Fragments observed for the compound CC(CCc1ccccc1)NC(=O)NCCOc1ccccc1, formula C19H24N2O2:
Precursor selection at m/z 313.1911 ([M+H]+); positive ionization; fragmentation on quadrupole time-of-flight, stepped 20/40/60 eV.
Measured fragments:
87.056,0.04;
91.055,0.19;
138.092,1.00;
219.150,0.07;
313.192,0.04
